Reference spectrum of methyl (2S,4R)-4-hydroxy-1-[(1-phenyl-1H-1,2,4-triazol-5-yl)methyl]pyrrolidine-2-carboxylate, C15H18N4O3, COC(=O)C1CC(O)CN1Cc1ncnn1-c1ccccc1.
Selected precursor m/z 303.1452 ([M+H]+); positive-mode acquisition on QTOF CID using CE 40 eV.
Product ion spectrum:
high (over 30%): 130.087 / 158.081 | mid (5 to 30%): 100.076 | low (up to 5%): 82.066 / 225.114
